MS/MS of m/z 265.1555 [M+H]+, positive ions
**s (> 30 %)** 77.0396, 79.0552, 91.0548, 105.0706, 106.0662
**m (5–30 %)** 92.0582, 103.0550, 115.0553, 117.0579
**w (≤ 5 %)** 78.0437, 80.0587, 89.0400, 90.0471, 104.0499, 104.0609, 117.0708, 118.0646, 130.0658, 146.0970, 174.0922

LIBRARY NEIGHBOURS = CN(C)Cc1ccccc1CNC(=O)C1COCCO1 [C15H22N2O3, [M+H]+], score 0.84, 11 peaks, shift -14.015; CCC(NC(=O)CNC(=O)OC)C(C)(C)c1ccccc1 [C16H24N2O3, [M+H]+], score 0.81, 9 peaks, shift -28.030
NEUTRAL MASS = 264.1474
FORMULA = C14H20N2O3
FRAGMENTS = 174.0922 C11H12NO+; 130.0658 C9H8N+; 117.0579 C8H7N+; 106.0662 C7H8N+; 103.0550 C8H7+; 91.0548 C7H7+; 79.0552 C6H7+; 77.0396 C6H5+
GROUPS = amide; methoxy; primary amine; benzene ring; morpholine
SMILES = COCC1CN(C(=O)C(N)c2ccccc2)CCO1
INSTRUMENT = Bruker timsTOF Pro 2
COLLISION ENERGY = 60 eV
CCS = 160.6
